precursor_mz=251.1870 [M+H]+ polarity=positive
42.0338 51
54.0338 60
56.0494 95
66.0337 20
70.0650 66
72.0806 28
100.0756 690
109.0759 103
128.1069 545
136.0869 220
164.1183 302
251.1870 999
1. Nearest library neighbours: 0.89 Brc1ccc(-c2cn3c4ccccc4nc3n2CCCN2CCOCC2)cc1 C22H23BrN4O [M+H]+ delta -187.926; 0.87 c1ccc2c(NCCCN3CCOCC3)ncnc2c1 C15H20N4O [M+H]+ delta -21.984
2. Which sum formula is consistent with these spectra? C13H22N4O
3. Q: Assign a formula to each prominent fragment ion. 164.1183 C9H14N3+; 136.0869 C7H10N3+; 128.1069 C7H14NO+; 109.0759 C6H9N2+; 100.0756 C5H10NO+
4. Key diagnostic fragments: 100.0756 = methylene-morpholinium
5. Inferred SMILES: Cc1cc(NCCCN2CCOCC2)nc(C)n1
6. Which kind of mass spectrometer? Orbitrap ID-X, MSn scans merged into one pseudo-MS2
7. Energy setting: NCE 20/40/45/60 merged
